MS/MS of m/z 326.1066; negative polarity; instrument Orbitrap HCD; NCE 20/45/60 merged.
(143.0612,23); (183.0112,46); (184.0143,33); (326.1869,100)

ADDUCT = [M+Cl]-
FORMULA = C18H17N3O
FRAGMENTS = 143.0612 C9H7N2-
GROUPS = amide, benzene ring, pyridine
SMILES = O=C(CCCc1ccccn1)Nc1cnc2ccccc2c1
